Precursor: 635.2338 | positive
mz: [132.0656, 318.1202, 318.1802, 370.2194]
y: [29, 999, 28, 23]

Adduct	[2M+H]+
Neutral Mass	317.1124
Formula	C14H15N5O4
Fragments	318.1202 C14H16N5O4+
Smiles	O=C(O)C1COCCN1C(=O)Cc1ccc(-n2cnnn2)cc1
Instrument	Bruker timsTOF Pro 2
Collision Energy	20 eV
Ccs	241.4
